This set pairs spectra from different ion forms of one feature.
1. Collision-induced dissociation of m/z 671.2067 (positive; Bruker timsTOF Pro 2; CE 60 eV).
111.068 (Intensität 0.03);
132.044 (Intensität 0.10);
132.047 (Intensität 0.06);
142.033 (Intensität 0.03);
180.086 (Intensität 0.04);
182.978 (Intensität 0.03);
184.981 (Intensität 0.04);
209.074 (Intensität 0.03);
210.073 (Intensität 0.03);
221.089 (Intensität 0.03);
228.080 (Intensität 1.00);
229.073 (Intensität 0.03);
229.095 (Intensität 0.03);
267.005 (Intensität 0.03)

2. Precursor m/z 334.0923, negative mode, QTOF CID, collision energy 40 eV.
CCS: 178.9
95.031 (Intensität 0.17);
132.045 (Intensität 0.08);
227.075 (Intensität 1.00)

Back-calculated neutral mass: 335.0997 from 671.2067 as [2M+H]+, 335.0996 from 334.0923 as [M-H]-.
1. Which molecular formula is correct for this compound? C17H18FNO3S
2. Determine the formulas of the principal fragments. from the [2M+H]+ precursor, 132.044 C8H6NO+
3. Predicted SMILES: CC(C)S(=O)(=O)Cc1cccc(NC(=O)c2cccc(F)c2)c1
